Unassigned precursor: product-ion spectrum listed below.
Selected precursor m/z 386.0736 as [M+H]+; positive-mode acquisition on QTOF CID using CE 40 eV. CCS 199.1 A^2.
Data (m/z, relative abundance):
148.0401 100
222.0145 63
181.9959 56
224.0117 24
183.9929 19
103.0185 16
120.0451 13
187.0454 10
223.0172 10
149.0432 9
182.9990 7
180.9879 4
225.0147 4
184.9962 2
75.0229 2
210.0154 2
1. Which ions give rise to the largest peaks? 222.0145 C11H9ClNS+; 187.0454 C11H9NS+; 148.0401 C8H6NO2+; 120.0451 C7H6NO+; 103.0185 C7H3O+
2. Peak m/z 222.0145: C11H9ClNS+
3. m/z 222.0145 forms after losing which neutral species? C8H8N2O2
4. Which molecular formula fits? C19H16ClN3O2S
5. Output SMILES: Cc1sc(CNC(=O)c2ccc(C(N)=O)cc2)nc1-c1ccc(Cl)cc1
6. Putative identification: N1-{[4-(4-chlorophenyl)-5-methyl-1,3-thiazol-2-yl]methyl}benzene-1,4-dicarboxamide
